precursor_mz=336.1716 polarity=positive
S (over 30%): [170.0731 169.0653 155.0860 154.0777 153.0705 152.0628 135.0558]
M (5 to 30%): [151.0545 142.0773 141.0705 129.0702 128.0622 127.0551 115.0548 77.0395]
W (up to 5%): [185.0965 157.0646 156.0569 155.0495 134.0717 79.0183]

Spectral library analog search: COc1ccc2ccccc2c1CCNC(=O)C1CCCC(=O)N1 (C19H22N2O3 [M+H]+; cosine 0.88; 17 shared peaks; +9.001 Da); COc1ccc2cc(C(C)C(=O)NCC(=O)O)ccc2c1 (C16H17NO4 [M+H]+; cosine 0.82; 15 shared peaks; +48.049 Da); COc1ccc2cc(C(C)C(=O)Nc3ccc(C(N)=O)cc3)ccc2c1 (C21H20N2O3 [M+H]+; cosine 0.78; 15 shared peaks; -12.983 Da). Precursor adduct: [M+H]+. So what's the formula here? C20H21N3O2. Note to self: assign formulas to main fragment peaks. 169.0653 C12H9O+; 154.0777 C12H10+; 153.0705 C12H9+; 152.0628 C12H8+; 135.0558 C7H7N2O+. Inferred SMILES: COc1ccc2ccccc2c1CCNC(=O)c1cc2n(n1)CCC2. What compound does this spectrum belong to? N-[2-(2-methoxynaphthalen-1-yl)ethyl]-4H,5H,6H-pyrrolo[1,2-b]pyrazole-2-carboxamide. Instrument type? Bruker timsTOF Pro 2. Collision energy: 60 eV. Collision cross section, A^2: 179.4.
